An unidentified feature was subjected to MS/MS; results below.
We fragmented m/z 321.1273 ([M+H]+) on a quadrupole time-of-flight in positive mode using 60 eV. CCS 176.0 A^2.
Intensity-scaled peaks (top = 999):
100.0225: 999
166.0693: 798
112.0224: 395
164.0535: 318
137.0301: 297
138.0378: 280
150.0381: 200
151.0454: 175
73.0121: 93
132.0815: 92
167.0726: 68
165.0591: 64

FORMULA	C16H20N2O3S
SMILES	c1(C2(NC(=O)c3ccc(COC)o3)CCCC2)nc(C)cs1
